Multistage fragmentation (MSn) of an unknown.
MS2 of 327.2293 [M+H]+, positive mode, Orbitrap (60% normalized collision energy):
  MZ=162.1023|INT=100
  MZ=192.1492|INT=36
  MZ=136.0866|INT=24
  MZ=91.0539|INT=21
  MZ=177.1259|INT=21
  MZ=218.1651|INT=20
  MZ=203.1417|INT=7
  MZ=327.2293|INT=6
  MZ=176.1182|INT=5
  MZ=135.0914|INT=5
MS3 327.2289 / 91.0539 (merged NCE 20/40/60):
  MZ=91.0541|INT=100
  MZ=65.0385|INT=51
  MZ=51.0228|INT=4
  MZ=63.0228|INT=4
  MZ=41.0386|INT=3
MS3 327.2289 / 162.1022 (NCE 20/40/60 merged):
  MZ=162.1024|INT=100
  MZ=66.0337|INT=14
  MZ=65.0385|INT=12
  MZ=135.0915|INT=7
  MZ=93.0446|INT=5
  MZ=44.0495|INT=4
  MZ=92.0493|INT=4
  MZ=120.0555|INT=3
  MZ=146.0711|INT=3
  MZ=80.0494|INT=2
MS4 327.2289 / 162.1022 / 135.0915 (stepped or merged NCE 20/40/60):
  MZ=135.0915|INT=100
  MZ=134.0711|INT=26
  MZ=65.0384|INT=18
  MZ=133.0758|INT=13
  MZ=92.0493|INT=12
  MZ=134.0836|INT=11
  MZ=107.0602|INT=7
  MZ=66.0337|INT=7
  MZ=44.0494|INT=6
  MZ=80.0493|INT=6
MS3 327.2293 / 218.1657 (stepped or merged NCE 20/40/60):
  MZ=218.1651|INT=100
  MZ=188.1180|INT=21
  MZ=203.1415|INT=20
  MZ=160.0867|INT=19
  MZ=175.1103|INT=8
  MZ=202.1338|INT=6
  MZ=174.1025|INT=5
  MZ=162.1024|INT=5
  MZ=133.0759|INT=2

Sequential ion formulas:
C18H27N6+, minus C9H15N3 gives C9H12N3+, minus CHN gives C8H11N2+
C18H27N6+, minus C5H7N3 gives C13H20N3+
Q: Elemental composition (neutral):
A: C18H26N6
Q: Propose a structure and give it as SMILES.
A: Cc1nc(N2CCN(c3ncncc3C)CC2)cc(C(C)(C)C)n1
